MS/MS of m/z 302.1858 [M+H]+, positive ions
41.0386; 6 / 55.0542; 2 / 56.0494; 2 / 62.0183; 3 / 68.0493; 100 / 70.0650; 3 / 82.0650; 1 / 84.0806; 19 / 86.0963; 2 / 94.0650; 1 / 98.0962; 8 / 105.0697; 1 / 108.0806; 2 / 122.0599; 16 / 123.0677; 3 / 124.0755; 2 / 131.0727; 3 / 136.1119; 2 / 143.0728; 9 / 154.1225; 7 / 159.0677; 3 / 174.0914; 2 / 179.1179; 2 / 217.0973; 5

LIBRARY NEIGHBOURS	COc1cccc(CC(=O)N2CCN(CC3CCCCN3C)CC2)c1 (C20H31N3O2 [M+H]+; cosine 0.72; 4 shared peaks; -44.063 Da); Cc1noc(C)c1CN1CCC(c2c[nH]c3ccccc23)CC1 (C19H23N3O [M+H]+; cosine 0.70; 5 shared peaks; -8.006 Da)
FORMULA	C17H23N3O2
DIAGNOSTIC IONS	84.0806 = tetrahydropyridinium (piperidine type)
SMILES	COc1ccc(NC(=O)NCC#CCN2CCCCC2)cc1
INSTRUMENT	Orbitrap ID-X
COLLISION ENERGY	60% (normalized)
